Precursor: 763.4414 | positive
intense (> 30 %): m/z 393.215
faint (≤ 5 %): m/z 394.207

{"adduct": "[2M+Na]+", "neutral_mass": "370.2256", "formula": "C22H30N2O3", "precursor_ion": "C44H60N4NaO6+", "instrument": "Bruker timsTOF Pro 2", "collision_energy": "20 eV", "ccs": "275.5"}
